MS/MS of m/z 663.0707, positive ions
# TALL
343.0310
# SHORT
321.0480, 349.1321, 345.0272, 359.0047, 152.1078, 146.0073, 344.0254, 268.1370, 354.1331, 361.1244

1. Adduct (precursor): [2M+Na]+
2. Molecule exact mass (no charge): 320.0402
3. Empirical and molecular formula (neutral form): C13H12N4O2S2
4. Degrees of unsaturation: 10
5. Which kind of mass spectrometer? Bruker timsTOF Pro 2
6. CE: 40 eV
7. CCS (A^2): 236.9
